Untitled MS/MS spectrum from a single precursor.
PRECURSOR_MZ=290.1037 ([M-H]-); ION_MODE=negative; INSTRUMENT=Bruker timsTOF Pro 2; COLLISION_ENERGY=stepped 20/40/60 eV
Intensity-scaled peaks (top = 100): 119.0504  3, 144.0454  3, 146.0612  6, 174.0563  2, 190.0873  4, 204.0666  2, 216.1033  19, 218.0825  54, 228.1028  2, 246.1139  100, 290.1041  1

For [M-H]- the neutral molecule weighs 290.1037 + 1.0073 = 291.1110.
Considering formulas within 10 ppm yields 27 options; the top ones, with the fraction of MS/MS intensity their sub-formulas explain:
C7H19ClFN5O4 +0.1 ppm, 91%
C15H17NO5 +1.0 ppm, 100%
C13H19F2NO2S +1.8 ppm, 87%
Formula C15H17NO5 matches the most product ion signal (+1.0 ppm, 8 rings plus double bonds).
How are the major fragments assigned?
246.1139 C14H16NO3-, loss of carbon dioxide (CO2)
218.0825 C12H12NO3-, loss of C3H4O2
216.1033 C13H14NO2-, loss of C2H2O3
190.0873 C11H12NO2-, loss of C4H4O3
146.0612 C9H8NO-, loss of C6H8O4
Cleaved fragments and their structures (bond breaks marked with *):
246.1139 *C(NC(=O)C1CCCO1)c1ccc2c(c1)CCO2
146.0612 *NC(*)c1ccc2c(c1)CCO2
Solution: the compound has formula C15H17NO5 and SMILES c1cc2c(cc1C(NC(=O)C1CCCO1)C(=O)O)CCO2.
Other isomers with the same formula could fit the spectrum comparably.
